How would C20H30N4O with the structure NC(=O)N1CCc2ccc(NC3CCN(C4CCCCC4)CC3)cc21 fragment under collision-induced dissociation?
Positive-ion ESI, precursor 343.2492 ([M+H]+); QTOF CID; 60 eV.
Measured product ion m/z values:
> 30 % | 166.160, 84.082, 83.087
5–30 % | 161.072, 143.060, 124.113, 82.066, 81.071
≤ 5 % | 164.144, 135.093, 118.066
CCS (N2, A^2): 182.7
